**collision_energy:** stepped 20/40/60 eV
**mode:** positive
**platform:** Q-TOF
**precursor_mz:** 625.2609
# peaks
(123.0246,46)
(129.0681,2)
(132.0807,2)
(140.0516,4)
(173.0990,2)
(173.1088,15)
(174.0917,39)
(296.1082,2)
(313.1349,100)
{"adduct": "[2M+H]+", "neutral_mass": "312.1274", "formula": "C18H17FN2O2", "groups": "amide, lactam, benzene ring, aryl fluoride", "smiles": "c1(C2NC(=O)CCC2NC(=O)c2ccccc2F)ccccc1", "name": "rac-2-fluoro-N-[(2R,3S)-6-oxo-2-phenylpiperidin-3-yl]benzamide"}
